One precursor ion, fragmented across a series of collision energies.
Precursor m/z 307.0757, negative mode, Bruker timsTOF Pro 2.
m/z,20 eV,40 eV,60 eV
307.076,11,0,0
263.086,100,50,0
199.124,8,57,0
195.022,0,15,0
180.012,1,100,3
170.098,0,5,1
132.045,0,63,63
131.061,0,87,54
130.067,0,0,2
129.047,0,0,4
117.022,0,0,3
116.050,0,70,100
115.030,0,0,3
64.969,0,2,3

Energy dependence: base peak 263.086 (C13H15N2O2S-) at low CE -> 116.050 (C8H6N-) at high CE.
Question: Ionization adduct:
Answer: [M-H]-
Question: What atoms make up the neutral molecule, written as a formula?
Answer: C14H16N2O4S
Question: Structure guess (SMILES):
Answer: OC(=O)C1CCCN(S(=O)(=O)c2ccc(C#N)c(C)c2)C1
